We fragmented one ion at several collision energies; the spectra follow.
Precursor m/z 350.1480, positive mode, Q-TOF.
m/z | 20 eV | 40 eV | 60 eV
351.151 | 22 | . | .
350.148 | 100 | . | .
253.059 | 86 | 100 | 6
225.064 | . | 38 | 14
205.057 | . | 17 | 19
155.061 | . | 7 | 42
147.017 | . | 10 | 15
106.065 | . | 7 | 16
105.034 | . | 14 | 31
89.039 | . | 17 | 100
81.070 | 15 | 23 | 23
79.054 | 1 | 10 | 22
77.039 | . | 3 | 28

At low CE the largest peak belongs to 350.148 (C18H19F3N3O+); by high CE, 89.039 (C7H5+) is largest.
Q: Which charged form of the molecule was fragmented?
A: [M+H]+
Q: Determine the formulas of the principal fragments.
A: 253.059 C12H8F3N2O+; 225.064 C11H8F3N2+; 205.057 C11H7F2N2+; 155.061 C10H7N2+; 147.017 C5H2F3N2+; 106.065 C7H8N+; 105.034 C7H5O+; 89.039 C7H5+
Q: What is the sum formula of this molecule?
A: C18H18F3N3O
Q: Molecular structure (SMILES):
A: CC12CC(CN1C(=O)c1ccc(Cn3ccc(C(F)(F)F)n3)cc1)C2
